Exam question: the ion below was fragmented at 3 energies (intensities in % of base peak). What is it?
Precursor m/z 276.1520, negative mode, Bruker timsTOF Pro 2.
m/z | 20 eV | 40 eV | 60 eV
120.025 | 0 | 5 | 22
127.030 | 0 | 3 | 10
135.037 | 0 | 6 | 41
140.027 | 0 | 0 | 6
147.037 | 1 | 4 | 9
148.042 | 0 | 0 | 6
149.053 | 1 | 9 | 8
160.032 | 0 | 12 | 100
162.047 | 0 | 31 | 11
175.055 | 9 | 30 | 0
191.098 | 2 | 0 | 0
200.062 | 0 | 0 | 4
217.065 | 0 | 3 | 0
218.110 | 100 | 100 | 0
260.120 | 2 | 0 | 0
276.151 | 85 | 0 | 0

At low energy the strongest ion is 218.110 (C12H13FN3-), but at high energy 160.032 (C8H3FN3-) outgrows it.
{"adduct": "[M-H]-", "fragments": "218.110 C12H13FN3-, 162.047 C8H5FN3-, 160.032 C8H3FN3-, 127.030 C8H3N2-", "formula": "C15H20FN3O", "name": "(3S)-3-[(6-fluoroquinazolin-4-yl)amino]-2,4-dimethylpentan-2-ol", "smiles": "CC(C)C(Nc1ncnc2ccc(F)cc12)C(C)(C)O"}
